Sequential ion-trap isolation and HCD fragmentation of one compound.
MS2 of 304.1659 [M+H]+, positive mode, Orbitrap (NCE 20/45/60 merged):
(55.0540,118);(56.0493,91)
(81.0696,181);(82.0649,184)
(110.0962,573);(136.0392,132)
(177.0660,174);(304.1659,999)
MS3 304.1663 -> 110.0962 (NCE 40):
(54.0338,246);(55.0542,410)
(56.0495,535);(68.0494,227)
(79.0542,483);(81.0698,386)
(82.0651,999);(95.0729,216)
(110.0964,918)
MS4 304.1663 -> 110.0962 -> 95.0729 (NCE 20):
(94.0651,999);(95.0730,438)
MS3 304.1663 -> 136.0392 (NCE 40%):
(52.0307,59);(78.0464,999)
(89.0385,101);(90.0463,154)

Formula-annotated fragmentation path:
C16H22N3O3+ -(C9H10N2O3)-> C7H12N+ -(CH3)-> C6H9N+
C16H22N3O3+ -(C9H16N2O)-> C7H6NO2+
Q: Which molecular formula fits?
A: C16H21N3O3
Q: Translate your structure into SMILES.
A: CN(C(=O)Cc1ccc([N+](=O)[O-])cc1)C1CN2CCC1CC2
